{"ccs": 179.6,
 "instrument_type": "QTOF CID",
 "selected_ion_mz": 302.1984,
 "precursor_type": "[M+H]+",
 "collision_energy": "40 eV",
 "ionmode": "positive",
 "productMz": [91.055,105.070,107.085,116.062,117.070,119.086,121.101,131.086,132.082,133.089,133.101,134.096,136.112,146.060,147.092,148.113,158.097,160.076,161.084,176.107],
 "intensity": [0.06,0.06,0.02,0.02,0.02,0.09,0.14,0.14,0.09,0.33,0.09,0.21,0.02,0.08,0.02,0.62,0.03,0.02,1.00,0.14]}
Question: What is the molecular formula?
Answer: C16H23N5O
Question: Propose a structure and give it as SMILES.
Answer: Cc1cc(C)c(NC(=O)Cn2nnnc2C(C)(C)C)c(C)c1
